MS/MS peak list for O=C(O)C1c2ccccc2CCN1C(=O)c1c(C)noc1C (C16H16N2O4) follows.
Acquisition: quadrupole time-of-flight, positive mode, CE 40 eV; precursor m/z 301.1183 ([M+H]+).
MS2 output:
30-100%: 82.029 [C4H4NO+],124.040 [C6H6NO2+],132.081 [C9H10N+] | 5-30%: 163.049 | 0-5%: 105.069 [C8H9+],117.058 [C8H7N+]
